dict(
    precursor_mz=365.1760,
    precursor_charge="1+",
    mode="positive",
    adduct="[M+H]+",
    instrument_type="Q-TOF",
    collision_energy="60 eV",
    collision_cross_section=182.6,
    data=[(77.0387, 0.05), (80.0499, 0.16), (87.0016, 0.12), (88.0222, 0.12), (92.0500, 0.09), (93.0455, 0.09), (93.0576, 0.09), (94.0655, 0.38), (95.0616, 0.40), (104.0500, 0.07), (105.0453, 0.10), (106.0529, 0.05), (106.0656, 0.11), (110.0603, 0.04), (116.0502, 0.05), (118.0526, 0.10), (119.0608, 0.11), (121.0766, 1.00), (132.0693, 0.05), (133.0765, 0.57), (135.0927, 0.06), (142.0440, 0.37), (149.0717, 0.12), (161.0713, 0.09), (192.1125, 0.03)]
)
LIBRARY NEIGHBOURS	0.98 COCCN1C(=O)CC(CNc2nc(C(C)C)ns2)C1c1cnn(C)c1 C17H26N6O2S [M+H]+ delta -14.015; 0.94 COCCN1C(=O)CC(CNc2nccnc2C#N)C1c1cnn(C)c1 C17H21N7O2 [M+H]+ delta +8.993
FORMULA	C16H24N6O2S
PRECURSOR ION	C16H25N6O2S+
RDBE	8
SMILES	C(C)c1nsc(NCC2CC(=O)N(CCOC)C2c2cnn(C)c2)n1
